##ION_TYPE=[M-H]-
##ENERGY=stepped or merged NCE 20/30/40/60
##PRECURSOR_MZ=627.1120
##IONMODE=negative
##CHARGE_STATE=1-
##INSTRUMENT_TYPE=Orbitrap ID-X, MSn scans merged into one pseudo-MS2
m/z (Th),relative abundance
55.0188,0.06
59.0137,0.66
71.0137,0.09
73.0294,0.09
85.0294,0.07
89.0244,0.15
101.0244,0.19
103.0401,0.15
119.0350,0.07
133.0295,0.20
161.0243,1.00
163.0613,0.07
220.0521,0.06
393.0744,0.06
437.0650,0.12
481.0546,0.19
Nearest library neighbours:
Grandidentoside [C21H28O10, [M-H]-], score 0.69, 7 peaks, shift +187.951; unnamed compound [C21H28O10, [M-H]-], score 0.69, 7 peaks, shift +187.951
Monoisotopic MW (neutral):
628.1217
Which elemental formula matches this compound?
C33H24O13
Exercise: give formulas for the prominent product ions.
481.0546 C27H13O9-; 161.0243 C9H5O3-; 133.0295 C8H5O2-; 101.0244 C4H5O3-; 59.0137 C2H3O2-
Which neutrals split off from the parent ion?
C6H10O4 (an anhydro-deoxyhexose) to 481.0546
Structure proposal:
CC1OC(Oc2ccc3ccc(=O)oc3c2-c2c(O)ccc3cc(Oc4ccc5ccc(=O)oc5c4)c(=O)oc23)C(O)C(O)C1O
What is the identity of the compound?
Edgeworoside A
